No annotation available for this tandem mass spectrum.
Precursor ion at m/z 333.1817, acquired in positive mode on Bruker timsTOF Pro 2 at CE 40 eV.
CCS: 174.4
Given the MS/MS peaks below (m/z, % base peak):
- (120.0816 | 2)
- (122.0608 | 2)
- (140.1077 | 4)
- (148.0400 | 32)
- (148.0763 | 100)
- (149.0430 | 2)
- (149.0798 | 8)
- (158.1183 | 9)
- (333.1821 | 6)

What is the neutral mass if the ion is [M+H]+? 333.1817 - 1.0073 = 332.1744 Da.
How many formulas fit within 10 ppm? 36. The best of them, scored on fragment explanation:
C18H24N2O4 +2.5 ppm, 94%
C12H25N6O3P +5.6 ppm, 79%
C11H21FN8O3 +7.1 ppm, 79%
Preferred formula C18H24N2O4 -- +2.5 ppm, RDBE 8, strongest fragment support.
The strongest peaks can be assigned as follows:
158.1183 C8H16NO2+, loss of C10H9NO2
148.0763 C9H10NO+, loss of C9H15NO3
148.0400 C8H6NO2+, loss of C10H19NO2
140.1077 C8H14NO+, loss of C10H11NO3
For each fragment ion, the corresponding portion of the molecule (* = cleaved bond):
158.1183 *N1CCC(CCC(=O)O)CC1
148.0763 *C1CCOC1c1ccncc1
The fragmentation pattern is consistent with c1cc(C2OCCC2C(=O)N2CCC(CCC(=O)O)CC2)ccn1, formula C18H24N2O4.
